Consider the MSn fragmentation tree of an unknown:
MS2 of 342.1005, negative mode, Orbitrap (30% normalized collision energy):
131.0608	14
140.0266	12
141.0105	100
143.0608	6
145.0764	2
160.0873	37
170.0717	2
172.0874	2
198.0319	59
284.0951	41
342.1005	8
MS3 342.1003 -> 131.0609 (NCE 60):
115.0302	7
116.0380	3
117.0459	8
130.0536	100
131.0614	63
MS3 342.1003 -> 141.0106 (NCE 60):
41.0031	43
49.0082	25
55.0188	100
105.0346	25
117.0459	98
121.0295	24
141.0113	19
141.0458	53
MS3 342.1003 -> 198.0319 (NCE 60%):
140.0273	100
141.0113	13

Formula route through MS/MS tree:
C18H17ClN3O2- -(C10H10ClNO2)-> C8H7N2-
C18H17ClN3O2- -(C11H11N3O)-> C7H6ClO-
C18H17ClN3O2- -(C9H8N2)-> C9H9ClNO2-
Ion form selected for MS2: [M-H]-
Based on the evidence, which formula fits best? C18H18ClN3O2
Inferred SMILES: c12ccccc1nc(CCNC(=O)COc1ccc(Cl)cc1C)[nH]2
What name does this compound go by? N-[2-(1H-benzimidazol-2-yl)ethyl]-2-(4-chloro-2-methylphenoxy)acetamide
